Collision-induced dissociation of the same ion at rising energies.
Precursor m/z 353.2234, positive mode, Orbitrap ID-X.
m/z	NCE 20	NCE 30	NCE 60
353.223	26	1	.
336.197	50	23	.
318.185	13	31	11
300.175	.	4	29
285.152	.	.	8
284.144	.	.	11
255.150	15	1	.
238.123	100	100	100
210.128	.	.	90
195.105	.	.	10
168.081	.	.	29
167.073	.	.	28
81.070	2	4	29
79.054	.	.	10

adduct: [M+H]+
fragments: 336.197 C22H26NO2+; 318.185 C22H24NO+; 300.175 C22H22N+; 284.144 C21H18N+; 255.150 C16H19N2O+; 238.123 C16H16NO+; 210.128 C15H16N+; 168.081 C12H10N+
formula: C22H28N2O2
name: Grp94 Inhibitor-1
smiles: C1CC(Nc2ccc(-c3ccc(C(C)C)cc3)cc2C(N)=O)CCC1O
